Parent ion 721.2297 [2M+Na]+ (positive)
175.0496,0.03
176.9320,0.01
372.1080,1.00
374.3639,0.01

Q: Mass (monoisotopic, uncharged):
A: 349.1193
Q: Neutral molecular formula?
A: C17H20ClN3O3
Q: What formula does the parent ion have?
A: C34H40Cl2N6NaO6+
Q: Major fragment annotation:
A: 372.1080 C17H20ClN3NaO3+
Q: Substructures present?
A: urea, benzene ring, morpholine, aryl chloride
Q: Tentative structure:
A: CC(C)c1cc(NC(=O)N2CCOC(c3cccc(Cl)c3)C2)no1
Q: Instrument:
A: Bruker timsTOF Pro 2
Q: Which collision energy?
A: 60 eV
Q: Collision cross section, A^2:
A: 270.1
